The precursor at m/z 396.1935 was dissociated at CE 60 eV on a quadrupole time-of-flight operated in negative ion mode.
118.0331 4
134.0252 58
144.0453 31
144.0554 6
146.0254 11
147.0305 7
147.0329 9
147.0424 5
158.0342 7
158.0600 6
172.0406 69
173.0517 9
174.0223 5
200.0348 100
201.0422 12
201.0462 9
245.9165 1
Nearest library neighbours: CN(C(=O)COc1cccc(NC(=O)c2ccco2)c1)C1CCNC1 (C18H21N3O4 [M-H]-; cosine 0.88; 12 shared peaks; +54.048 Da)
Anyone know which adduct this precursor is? [M-H]-
Formulas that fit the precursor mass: C22H27N3O4 (+1.6 ppm), C17H27F4N3O3 (+4.8 ppm), C15H29F6N3S (+5.4 ppm), C25H29ClFN (+8.9 ppm); 72 CHNOPSFCl formulas within 10 ppm
Empirical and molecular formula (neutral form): C22H27N3O4
Calculate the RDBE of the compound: 11
What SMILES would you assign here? O=C(Nc1cccc(OCC(=O)N2CCCC3CNCCCC32)c1)c1ccco1
